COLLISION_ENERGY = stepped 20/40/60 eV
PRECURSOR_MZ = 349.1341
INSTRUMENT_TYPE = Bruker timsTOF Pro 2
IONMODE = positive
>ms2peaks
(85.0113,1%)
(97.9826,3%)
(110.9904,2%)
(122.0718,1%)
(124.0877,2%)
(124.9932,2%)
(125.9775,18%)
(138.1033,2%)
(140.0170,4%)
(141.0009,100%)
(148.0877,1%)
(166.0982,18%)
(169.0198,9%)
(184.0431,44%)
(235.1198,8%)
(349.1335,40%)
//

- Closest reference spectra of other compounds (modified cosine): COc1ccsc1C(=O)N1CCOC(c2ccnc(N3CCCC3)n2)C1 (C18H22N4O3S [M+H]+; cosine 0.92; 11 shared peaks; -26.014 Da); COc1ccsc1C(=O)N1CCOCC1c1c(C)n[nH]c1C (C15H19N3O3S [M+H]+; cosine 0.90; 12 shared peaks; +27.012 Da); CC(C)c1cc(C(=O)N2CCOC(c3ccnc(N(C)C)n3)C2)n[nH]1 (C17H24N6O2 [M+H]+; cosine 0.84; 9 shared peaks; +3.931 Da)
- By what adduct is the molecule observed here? [M+H]+
- Possible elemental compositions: C18H21ClF4 (+0.1 ppm), C14H27Cl2FO4 (-0.6 ppm), C13H18F6N2O2 (-1.2 ppm), C16H20N4O3S (+3.5 ppm), C8H25ClN8OS2 (-3.7 ppm); 85 CHNOPSFCl formulas within 10 ppm
- What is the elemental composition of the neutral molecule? C16H20N4O3S
- Exercise: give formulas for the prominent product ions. 184.0431 C8H10NO2S+; 166.0982 C8H12N3O+; 141.0009 C6H5O2S+
- What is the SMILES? c1cc(OC)c(C(=O)N2CCOC(c3ccnc(N(C)C)n3)C2)s1
